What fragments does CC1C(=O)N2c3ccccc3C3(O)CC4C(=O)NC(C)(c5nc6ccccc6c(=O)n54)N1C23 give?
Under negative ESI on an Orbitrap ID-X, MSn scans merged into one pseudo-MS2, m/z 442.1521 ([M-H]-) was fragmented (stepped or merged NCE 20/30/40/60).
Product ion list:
High [> 30 %]: m/z 145.0405 [C8H5N2O-],240.0768 [C13H10N3O2-]
Mid [5–30 %]: m/z 41.9983 [CNO-],156.0453 [C10H6NO-],184.0274,197.0589 [C11H7N3O-],199.0507 [C11H7N2O2-],210.0302 [C11H4N3O2-],212.0822 [C12H10N3O-],225.0535,226.0614 [C12H8N3O2-],442.1502 [C24H20N5O4-]
